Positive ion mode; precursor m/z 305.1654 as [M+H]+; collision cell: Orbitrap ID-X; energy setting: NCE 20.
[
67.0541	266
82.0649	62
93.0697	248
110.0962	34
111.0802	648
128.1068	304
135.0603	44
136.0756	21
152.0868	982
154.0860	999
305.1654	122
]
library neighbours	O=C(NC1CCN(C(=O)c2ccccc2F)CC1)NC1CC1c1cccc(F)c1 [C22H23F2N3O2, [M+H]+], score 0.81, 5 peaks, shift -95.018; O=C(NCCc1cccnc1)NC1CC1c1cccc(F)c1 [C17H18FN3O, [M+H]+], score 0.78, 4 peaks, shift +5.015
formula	C17H21FN2O2
rdbe	8
groups	alcohol, urea, benzene ring, pyrrolidine, aryl fluoride
smiles	O=C(NC1CC1c1cccc(F)c1)N1C2CCC1C(CO)C2
